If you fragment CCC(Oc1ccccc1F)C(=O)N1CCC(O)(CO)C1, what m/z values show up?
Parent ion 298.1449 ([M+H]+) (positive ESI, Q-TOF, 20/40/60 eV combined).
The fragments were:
m/z,RA,Ion
70.0653,0.08,C4H8N+
82.0653,0.27,C5H8N+
83.0295,0.05,C5H4F+
86.0235,0.09,C3H4NO2+
100.0759,1.00,C5H10NO+
118.0864,0.17,C5H12NO2+
125.0399,0.12,C7H6FO+
126.0545,0.07,C6H8NO2+
144.0658,0.27,C6H10NO3+
153.0714,0.26,C9H10FO+
154.0847,0.21,C8H12NO2+
172.0974,0.71,C8H14NO3+
186.1135,0.10,C9H16NO3+
187.1206,0.39,C9H17NO3+
280.1357,0.06,C15H19FNO3+
298.1457,0.87,C15H21FNO4+
CCS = 165.7
